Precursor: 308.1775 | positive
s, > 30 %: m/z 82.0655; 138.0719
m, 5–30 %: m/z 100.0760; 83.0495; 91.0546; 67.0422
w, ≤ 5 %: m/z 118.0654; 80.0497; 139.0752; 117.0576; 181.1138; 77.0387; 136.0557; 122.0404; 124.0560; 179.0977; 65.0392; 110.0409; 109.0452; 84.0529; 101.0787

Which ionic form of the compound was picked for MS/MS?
[M+H]+
Neutral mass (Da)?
307.1696
Neutral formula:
C16H22FN3O2
Can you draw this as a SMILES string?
NC1(C(=O)N2CCN(c3ccccc3F)CC2)CCC(O)C1
Instrument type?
Bruker timsTOF Pro 2
Which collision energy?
60 eV
CCS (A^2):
176.9
